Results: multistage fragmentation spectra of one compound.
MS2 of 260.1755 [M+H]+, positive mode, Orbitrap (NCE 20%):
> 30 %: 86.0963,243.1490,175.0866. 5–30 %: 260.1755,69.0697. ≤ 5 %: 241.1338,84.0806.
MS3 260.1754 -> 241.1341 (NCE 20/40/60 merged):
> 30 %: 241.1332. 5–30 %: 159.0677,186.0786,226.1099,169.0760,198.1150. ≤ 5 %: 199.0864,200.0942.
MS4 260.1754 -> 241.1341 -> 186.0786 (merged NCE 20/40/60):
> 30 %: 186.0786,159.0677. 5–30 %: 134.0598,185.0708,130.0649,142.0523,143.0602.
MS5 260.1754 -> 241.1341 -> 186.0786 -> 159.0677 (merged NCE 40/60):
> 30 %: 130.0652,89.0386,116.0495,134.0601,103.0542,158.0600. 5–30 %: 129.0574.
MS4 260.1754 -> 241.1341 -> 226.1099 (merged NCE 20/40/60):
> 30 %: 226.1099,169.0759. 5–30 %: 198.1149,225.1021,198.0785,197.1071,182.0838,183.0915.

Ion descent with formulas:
C15H22N3O+ -(H5N)-> C15H17N2O+ -(C4H7)-> C11H10N2O+ -(CHN)-> C10H9NO+
C15H22N3O+ -(H5N)-> C15H17N2O+ -(CH3)-> C14H14N2O+
Deduce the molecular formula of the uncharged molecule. C15H21N3O. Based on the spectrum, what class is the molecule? Quinolines and derivatives / Aminoquinolines and derivatives. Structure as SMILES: c1c(OC)cc2cccnc2c1NC(C)CCCN. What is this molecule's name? Primaquine.
